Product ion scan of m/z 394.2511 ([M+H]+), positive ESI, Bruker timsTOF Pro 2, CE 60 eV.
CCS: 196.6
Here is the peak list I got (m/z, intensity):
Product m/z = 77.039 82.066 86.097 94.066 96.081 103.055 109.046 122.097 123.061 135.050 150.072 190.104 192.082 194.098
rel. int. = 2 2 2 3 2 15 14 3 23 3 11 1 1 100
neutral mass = 393.2428
fragments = 194.098 C11H13FNO+; 150.072 C9H9FN+; 109.046 C7H6F+
diagnostic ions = 109.046 = fluorobenzyl
formula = C21H32FN3O3
smiles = CC(C)N1CCC(O)(CNC(=O)C(c2ccccc2F)N2CCOCC2)CC1
